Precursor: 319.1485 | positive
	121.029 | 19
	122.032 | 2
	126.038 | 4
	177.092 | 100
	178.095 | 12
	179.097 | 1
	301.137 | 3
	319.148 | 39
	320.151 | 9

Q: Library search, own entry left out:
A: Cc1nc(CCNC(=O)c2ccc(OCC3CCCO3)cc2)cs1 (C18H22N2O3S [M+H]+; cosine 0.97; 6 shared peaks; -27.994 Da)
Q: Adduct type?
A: [M+H]+
Q: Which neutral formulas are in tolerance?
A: C13H25ClF2O4 (+0.9 ppm), C17H22N2O2S (+3.2 ppm), C12H20F2N6S (-8.2 ppm); 47 CHNOPSFCl formulas within 10 ppm
Q: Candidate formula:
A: C17H22N2O2S
Q: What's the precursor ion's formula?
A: C17H23N2O2S+
Q: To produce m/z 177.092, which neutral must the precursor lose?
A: C6H10N2S
Q: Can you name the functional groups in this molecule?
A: amide; benzene ring; thiazole
Q: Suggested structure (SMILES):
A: Cc1nc(CCNC(=O)c2ccc(OCC(C)C)cc2)cs1
Q: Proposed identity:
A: N-[2-(2-methyl-1,3-thiazol-4-yl)ethyl]-4-(2-methylpropoxy)benzamide
Q: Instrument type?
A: Bruker timsTOF Pro 2
Q: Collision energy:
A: 20 eV
Q: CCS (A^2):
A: 184.8
